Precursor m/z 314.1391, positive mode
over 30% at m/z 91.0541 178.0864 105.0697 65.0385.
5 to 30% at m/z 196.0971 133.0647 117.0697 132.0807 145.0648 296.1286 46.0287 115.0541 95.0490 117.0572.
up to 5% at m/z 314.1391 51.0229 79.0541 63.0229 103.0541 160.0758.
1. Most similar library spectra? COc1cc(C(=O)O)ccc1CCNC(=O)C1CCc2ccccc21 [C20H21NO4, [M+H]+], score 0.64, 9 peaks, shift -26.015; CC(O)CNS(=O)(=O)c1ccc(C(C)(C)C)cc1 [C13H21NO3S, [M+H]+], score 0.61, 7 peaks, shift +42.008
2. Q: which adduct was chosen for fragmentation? [M+H]+
3. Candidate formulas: C18H19NO4 (+1.3 ppm), C15H20FNO5 (-2.3 ppm), C11H16F5N5 (-2.4 ppm), C19H15N5 (-2.9 ppm), C8H20FN7O3S (-4.5 ppm); 16 CHNOPSFCl formulas within 5 ppm
4. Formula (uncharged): C18H19NO4
5. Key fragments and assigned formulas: 196.0971 C10H14NO3+; 178.0864 C10H12NO2+; 145.0648 C10H9O+; 133.0647 C9H9O+; 132.0807 C9H10N+; 117.0697 C9H9+; 105.0697 C8H9+; 91.0541 C7H7+
6. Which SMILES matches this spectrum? O=C(O)C(Cc1ccccc1)CN(O)C(=O)Cc1ccccc1
7. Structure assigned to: CPA inhibitor
8. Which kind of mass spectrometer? Orbitrap ID-X, MSn scans merged into one pseudo-MS2
9. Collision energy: stepped or merged NCE 15/20/40/60
